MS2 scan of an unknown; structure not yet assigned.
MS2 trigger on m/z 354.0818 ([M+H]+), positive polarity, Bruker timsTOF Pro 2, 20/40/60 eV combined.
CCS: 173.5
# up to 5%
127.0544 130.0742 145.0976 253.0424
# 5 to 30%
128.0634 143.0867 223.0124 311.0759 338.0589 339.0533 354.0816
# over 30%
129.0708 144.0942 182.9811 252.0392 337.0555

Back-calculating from [M+H]+, 354.0818 - 1.0073 yields a neutral mass of 353.0745 Da.
Elemental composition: C15H20BrN3O2, +1.8 ppm, RDBE 7.
With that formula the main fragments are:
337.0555 C15H18BrN2O2+, loss of ammonia (H3N)
311.0759 C14H20BrN2O+, loss of isocyanic acid (CHNO)
252.0392 C12H15BrN+, loss of C3H6N2O2
223.0124 C11H12Br+, loss of C4H9N3O2
182.9811 C8H8Br+, loss of C7H13N3O2
144.0942 C11H12+, loss of C4H9BrN3O2
143.0867 C11H11+, loss of C4H10BrN3O2
129.0708 C10H9+, loss of C5H12BrN3O2
128.0634 C10H8+, loss of C5H13BrN3O2
Annotated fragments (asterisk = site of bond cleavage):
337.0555 *C(=O)NC(=O)CCN1CCCC1c1ccc(Br)c(C)c1
311.0759 *NC(=O)CCN1CCCC1c1ccc(Br)c(C)c1
252.0392 *CN1CCCC1c1ccc(Br)c(C)c1
223.0124 *CCCC(*)c1ccc(Br)c(C)c1
What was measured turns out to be Cc1cc(C2CCCN2CCC(=O)NC(N)=O)ccc1Br, i.e. C15H20BrN3O2.
